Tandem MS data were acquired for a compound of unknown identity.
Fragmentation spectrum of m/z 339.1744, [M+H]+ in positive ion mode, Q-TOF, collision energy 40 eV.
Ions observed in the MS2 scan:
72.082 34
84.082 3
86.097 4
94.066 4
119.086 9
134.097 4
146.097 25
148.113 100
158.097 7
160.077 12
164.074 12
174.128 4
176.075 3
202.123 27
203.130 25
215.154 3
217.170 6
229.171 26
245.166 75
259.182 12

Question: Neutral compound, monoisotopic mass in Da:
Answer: 338.1664
Question: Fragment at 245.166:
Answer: C15H21N2O+
Question: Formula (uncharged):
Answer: C17H26N2O3S
Question: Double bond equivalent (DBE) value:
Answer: 6
Question: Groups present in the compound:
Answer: lactam; tertiary amine; benzene ring
Question: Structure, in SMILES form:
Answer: Cc1cc(C)c(N2CCC(N(C)CCS(C)(=O)=O)C2=O)c(C)c1
